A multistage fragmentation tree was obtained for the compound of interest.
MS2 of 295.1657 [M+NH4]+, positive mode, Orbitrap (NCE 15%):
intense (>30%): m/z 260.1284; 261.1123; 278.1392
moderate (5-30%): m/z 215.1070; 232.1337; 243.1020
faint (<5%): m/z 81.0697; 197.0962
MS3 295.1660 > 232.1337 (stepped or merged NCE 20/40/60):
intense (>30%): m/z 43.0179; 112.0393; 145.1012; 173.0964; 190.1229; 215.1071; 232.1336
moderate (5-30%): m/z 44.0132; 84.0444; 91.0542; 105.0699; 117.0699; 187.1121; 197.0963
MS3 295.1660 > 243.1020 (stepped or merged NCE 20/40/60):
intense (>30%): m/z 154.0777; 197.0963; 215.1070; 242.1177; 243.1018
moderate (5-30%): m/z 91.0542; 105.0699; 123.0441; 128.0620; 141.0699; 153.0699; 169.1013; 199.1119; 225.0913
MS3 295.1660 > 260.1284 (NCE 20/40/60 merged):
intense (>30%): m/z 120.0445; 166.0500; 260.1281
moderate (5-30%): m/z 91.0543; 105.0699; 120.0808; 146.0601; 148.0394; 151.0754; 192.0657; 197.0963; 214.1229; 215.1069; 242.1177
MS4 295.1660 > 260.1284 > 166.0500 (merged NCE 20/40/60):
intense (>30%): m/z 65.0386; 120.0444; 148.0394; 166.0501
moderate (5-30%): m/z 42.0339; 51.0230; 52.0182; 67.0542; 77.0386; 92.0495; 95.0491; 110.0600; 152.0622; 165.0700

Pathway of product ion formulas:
C15H23N2O4+ -(CH5NO2)-> C14H18NO2+
C15H23N2O4+ -(H8N2O)-> C15H15O3+
C15H23N2O4+ -(H5NO)-> C15H18NO3+ -(C7H10)-> C8H8NO3+
- Neutral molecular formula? C15H19NO4
- Any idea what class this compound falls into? Prenol lipids / Terpene lactones
- Deduced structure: CC(=CC(=O)CC12C(=O)OC3(C)CCC1CC32)C(N)=O
- Which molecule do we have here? Pinthunamide
